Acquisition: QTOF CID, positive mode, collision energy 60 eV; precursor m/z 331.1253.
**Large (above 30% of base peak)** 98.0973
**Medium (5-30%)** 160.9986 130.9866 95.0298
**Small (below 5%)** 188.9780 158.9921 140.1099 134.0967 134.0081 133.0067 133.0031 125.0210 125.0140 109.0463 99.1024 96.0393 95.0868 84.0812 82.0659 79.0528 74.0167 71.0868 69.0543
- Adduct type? [M+H]+
- Determine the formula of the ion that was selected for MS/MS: C15H24ClN2O2S+
- Which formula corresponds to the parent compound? C15H23ClN2O2S
- Structural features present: secondary amine; sulfonamide; benzene ring; aryl chloride
- Deduced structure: CCN(C1CCCNCC1)S(=O)(=O)c1ccc(C)cc1Cl
